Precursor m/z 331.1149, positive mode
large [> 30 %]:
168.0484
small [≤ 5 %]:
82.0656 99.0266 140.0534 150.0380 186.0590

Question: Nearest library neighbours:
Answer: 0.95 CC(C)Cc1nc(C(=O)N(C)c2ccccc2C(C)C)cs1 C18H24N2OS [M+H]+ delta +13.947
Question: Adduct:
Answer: [M+H]+
Question: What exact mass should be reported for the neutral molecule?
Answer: 330.1072
Question: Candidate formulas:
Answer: C14H22N2O3S2 (+1.3 ppm), C14H25ClF2S2 (+6.7 ppm), C11H24Cl2N4OS (+8.6 ppm); 71 CHNOPSFCl formulas within 10 ppm
Question: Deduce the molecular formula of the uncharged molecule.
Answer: C14H22N2O3S2
Question: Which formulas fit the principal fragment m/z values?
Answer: 168.0484 C8H10NOS+; 140.0534 C7H10NS+
Question: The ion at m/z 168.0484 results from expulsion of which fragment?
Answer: C6H13NO2S
Question: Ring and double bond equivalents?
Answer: 5
Question: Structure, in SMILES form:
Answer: CC(C)Cc1nc(C(=O)N2CCC(C)S(=O)(=O)CC2)cs1
Question: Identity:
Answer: 7-methyl-4-[2-(2-methylpropyl)-1,3-thiazole-4-carbonyl]-1lambda6,4-thiazepane-1,1-dione
Question: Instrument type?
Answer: Bruker timsTOF Pro 2
Question: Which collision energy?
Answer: 40 eV
Question: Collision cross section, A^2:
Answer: 172.1
